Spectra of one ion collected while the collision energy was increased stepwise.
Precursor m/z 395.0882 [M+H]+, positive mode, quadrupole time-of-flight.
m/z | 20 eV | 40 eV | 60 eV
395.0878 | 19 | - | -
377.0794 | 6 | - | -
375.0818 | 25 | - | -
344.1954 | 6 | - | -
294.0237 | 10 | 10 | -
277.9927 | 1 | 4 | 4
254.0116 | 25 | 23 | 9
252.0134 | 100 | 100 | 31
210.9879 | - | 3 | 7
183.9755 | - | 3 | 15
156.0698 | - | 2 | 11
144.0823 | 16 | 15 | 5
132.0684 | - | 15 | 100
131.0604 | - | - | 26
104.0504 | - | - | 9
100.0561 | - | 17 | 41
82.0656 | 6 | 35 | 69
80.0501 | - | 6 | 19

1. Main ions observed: 375.0818 C17H20BrN4O+; 294.0237 C12H13BrN3O+; 252.0134 C10H11BrN3+; 144.0823 C7H11FNO+; 100.0561 C5H7FN+; 82.0656 C5H8N+
2. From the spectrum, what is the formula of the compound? C17H20BrFN4O
3. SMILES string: Cc1cc(NC(=O)CC2CCNCC2F)n(-c2cccc(Br)c2)n1
